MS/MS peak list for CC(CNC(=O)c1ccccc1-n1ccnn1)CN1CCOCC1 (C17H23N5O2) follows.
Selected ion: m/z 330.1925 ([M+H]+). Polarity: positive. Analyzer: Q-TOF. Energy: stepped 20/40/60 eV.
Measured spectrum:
- MZ:100.076 relInt:81.5 ion:C5H10NO+
- MZ:116.050 relInt:58.4 ion:C8H6N+
- MZ:142.123 relInt:66.8 ion:C8H16NO+
- MZ:143.061 relInt:30.6
- MZ:144.045 relInt:95.0
- MZ:173.071 relInt:29.4
- MZ:215.118 relInt:58.3 ion:C13H15N2O+
- MZ:330.193 relInt:100.0 ion:C17H24N5O2+
CCS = 172.0
